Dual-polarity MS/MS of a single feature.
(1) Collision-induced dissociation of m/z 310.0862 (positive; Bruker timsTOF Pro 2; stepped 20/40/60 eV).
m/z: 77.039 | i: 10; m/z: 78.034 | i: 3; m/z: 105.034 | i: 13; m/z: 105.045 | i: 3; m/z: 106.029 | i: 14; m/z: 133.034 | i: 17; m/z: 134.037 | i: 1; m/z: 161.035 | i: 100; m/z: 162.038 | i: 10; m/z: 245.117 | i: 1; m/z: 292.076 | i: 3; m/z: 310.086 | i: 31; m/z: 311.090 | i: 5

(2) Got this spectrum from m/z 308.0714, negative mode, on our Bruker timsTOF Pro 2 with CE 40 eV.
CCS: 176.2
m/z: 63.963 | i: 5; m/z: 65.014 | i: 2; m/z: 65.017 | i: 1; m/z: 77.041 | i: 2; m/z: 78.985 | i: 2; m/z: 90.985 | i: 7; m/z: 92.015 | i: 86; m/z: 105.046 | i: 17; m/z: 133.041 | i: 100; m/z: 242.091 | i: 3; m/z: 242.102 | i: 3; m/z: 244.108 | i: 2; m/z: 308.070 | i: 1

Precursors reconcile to 309.0789 from 310.0862 as [M+H]+, 309.0787 from 308.0714 as [M-H]-.
Formula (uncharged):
C13H15N3O4S
Exercise: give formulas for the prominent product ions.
from the [M+H]+ precursor, 292.076 C13H14N3O3S+, 161.035 C8H5N2O2+, 78.034 C5H4N+
Deduced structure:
O=C(NCC1CCS(=O)(=O)C1)c1cc(-c2ccco2)[nH]n1
What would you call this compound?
N-[(1,1-dioxo-1lambda6-thiolan-3-yl)methyl]-5-(furan-2-yl)-1H-pyrazole-3-carboxamide
